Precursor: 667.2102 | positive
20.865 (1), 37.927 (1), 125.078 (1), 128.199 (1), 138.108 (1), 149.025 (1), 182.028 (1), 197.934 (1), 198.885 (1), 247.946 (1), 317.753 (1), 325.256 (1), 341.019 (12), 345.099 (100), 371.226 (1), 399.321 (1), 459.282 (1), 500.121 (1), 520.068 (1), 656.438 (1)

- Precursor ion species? [2M+Na]+
- Predicted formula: C14H18N4O3S
- Substructures: amide, sulfone, pyrazole
- SMILES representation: CC1CN(C(=O)c2c[nH]cc2-c2cnn(C)c2)CCS1(=O)=O
- Which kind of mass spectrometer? Bruker timsTOF Pro 2
- CE: 40 eV
- CCS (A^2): 203.7
